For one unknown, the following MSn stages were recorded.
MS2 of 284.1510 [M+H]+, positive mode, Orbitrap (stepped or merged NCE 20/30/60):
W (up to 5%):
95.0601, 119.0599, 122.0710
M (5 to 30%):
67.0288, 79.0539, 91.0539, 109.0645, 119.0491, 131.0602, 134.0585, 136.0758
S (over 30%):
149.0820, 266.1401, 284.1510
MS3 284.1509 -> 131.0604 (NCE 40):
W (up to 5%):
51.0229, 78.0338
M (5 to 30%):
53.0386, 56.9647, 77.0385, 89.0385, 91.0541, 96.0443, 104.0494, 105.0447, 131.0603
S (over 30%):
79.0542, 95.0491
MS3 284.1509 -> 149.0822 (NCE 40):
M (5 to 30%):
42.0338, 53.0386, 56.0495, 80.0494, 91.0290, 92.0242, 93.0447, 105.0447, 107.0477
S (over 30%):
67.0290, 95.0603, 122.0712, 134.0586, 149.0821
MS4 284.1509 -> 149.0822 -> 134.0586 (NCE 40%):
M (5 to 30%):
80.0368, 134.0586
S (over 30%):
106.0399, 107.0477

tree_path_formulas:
C15H18N5O+ -(C8H9NO)-> C7H9N4+ -(CH3)-> C6H6N4+
Formula: C15H17N5O
Smiles: CCc1nn(C)c2n[nH]c(NC(=O)c3ccc(C)cc3)c12
